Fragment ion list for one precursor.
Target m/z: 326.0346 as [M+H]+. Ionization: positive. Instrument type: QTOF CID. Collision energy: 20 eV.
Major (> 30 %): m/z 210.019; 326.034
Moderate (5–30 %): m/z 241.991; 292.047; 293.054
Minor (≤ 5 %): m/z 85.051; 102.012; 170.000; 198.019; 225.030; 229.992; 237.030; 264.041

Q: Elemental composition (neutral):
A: C12H9F2N5S2
Q: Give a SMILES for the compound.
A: Nc1nnc(SCc2nc(-c3c(F)cccc3F)cs2)[nH]1
Q: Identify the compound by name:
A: 5-({[4-(2,6-difluorophenyl)-1,3-thiazol-2-yl]methyl}sulfanyl)-4H-1,2,4-triazol-3-amine
